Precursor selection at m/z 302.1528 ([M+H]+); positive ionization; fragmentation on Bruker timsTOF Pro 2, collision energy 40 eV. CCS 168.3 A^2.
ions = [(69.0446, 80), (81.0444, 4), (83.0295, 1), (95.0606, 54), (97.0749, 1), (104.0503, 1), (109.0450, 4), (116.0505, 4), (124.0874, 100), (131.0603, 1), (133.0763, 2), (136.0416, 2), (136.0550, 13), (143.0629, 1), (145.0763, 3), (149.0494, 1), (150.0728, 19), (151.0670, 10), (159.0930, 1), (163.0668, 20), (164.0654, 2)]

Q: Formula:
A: C14H16FN7
Q: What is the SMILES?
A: n1nnn(-c2cc(C)ccc2F)c1CNCCn1cccn1
